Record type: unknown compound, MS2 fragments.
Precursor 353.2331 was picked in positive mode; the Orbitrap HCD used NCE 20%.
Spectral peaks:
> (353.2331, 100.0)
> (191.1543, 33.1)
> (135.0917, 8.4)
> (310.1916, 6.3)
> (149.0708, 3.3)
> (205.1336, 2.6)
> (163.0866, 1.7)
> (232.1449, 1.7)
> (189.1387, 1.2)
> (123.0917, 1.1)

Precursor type [M+H]+; M(neutral) = 353.2331 - 1.0073 = 352.2258 Da.
5 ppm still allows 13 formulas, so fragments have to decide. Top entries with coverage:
C11H26F2N10O -0.3 ppm, 75%
C21H28N4O -1.4 ppm, 100%
C13H30ClFN8 -2.2 ppm, 18%
C14H25FN10 +3.0 ppm, 74%
C18H29FN4O2 -4.6 ppm, 89%
We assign C21H28N4O, which fits the MS/MS peaks best (-1.4 ppm; RDBE = 10).
Interpreting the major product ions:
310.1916 C19H24N3O+, loss of C2H5N
191.1543 C12H19N2+, loss of C9H10N2O
149.0708 C8H9N2O+, loss of C13H20N2
135.0917 C8H11N2+, loss of C13H18N2O
Substructures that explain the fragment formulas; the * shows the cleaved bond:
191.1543 *N1CCN(CCc2ccccc2)CC1
135.0917 *Cc1cnn2c1CCCC2
All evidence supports C21H28N4O with the connectivity c1ccc(CCN2CCN(C(=O)Cc3cnn4c3CCCC4)CC2)cc1.
